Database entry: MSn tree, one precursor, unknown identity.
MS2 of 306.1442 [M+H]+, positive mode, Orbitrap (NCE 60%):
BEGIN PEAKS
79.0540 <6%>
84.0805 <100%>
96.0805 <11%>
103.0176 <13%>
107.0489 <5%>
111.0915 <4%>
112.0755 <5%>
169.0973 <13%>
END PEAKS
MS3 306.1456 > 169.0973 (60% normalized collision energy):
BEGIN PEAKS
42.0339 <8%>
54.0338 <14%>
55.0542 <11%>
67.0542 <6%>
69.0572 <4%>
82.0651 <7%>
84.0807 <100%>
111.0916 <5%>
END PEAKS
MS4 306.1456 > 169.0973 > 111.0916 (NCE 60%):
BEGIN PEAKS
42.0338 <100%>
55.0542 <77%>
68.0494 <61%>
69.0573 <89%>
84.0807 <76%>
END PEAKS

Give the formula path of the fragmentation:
C15H20N3O4+ -(C7H7NO2)-> C8H13N2O2+ -(C2H2O2)-> C6H11N2+
- Predicted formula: C15H19N3O4
- SMILES: CC1CCNC(=O)C1NC(=O)COc1ccc(C(N)=O)cc1
